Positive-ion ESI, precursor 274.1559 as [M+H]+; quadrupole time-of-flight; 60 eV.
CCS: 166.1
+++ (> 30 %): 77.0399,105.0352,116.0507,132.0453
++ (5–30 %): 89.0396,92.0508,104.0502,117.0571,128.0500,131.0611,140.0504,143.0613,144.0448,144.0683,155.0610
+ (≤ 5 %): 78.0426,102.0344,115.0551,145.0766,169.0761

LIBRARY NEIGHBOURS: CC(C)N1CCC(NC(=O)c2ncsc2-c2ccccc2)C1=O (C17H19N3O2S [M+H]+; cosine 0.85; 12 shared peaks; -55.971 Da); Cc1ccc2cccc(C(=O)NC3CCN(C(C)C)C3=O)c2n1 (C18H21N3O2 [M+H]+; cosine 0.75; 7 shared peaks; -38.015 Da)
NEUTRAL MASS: 273.1477
FORMULA: C15H19N3O2
FRAGMENTS: 132.0453 C8H6NO+, 116.0507 C8H6N+, 105.0352 C7H5O+, 104.0502 C7H6N+, 77.0399 C6H5+
RDBE: 8
NAME: 2-{[(5-methyl-1,2-oxazol-3-yl)methyl]amino}-N-(propan-2-yl)benzamide
SMILES: Cc1cc(CNc2ccccc2C(=O)NC(C)C)no1
